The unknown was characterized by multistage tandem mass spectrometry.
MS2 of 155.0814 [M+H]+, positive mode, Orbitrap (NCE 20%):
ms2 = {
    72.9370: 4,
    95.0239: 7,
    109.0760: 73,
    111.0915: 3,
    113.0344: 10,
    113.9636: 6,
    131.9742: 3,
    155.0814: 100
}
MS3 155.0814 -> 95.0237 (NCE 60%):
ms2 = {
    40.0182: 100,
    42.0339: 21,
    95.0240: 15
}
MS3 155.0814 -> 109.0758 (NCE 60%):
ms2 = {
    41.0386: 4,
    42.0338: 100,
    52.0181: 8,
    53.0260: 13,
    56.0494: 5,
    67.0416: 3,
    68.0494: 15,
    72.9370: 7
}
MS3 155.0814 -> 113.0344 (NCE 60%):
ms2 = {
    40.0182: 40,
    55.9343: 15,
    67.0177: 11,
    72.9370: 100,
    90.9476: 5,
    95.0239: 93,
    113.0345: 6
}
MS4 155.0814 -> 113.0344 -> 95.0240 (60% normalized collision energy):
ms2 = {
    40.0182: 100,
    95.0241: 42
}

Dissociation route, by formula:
C7H11N2O2+ -(C3H8O)-> C4H3N2O+
C7H11N2O2+ -(CH2O2)-> C6H9N2+
C7H11N2O2+ -(C3H6)-> C4H5N2O2+ -(H2O)-> C4H3N2O+
1. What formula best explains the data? C7H10N2O2
2. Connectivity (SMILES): Cc1n[nH]c(C)c1CC(=O)O
